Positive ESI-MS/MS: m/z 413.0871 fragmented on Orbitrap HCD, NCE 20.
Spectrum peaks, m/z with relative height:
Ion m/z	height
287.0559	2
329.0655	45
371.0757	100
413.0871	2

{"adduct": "[M+H]+", "neutral_mass": "412.0794", "formula": "C21H16O9", "np_class": "Shikimates and Phenylpropanoids > Flavonoids > Flavonols", "smiles": "CC(=O)Oc1ccc(-c2oc3cc(OC(C)=O)cc(O)c3c(=O)c2OC(C)=O)cc1", "name": "3,7,4'-Tri-O-Acetyl Kaempferol", "reported_from": "Tetrapanax papyrifer"}
